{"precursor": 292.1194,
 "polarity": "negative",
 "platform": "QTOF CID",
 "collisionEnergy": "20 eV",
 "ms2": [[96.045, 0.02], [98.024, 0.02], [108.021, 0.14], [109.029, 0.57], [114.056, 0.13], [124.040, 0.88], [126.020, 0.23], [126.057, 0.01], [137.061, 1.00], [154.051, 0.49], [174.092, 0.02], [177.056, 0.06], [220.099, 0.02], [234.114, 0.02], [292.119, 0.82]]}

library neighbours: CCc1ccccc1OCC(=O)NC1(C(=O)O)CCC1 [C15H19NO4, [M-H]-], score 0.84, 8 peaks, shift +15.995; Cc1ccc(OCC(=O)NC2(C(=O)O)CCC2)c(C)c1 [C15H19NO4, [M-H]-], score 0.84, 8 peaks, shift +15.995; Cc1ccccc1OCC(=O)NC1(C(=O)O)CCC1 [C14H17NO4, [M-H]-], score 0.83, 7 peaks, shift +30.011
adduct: [M-H]-
candidate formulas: C8H19N7O3S (-1.1 ppm), C15H19NO5 (+1.2 ppm), C8H17ClFN9 (-4.3 ppm); 22 CHNOPSFCl formulas within 10 ppm
formula: C15H19NO5
fragments: 154.051 C7H8NO3-, 137.061 C8H9O2-, 126.020 C5H4NO3-, 124.040 C6H6NO2-, 109.029 C6H5O2-
smiles: CCOc1ccccc1OCC(=O)NC1(C(=O)O)CCC1
